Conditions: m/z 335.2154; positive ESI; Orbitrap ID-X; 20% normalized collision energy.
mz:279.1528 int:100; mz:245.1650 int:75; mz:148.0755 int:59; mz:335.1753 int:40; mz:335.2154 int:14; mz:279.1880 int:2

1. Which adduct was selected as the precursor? [M+H]+
2. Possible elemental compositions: C19H30N2OS (+0.7 ppm), C17H32FO3P (+2.4 ppm), C16H28F2N2O3 (+4.0 ppm), C16H28F6 (-4.2 ppm); 11 CHNOPSFCl formulas within 5 ppm
3. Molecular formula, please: C19H30N2OS
4. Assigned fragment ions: 279.1528 C15H23N2OS+; 245.1650 C15H21N2O+; 148.0755 C9H10NO+
5. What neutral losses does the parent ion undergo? C4H8 (butene) to 279.1528
6. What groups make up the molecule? amide, aniline nitrogen, thioether, benzene ring, piperidine
7. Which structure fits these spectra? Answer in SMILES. CN(C)c1cccc(C(=O)N2CCCCC2CSC(C)(C)C)c1
